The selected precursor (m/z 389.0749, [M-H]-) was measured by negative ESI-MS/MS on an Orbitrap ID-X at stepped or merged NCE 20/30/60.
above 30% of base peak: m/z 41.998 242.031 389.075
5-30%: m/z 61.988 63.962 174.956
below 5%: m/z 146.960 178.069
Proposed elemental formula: C17H18N4O3S2
Which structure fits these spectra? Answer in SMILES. O=S(=O)(NC1(c2nc(-c3cccnc3)no2)CCCCC1)c1cccs1
